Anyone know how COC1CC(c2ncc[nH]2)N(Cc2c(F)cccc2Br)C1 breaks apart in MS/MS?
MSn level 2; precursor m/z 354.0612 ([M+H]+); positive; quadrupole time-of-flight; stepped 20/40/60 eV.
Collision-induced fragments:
ms2 <- data.frame(mzs = c(69.045, 107.029, 108.037, 186.956, 253.998, 286.024, 354.062),
  intensities = c(23, 40, 181, 1000, 217, 709, 74),
  annotation = c("C3H5N2+", "C7H4F+", "C7H5F+", "C7H5BrF+", "C11H10BrFN+", "C12H14BrFNO+", "C15H18BrFN3O+"))
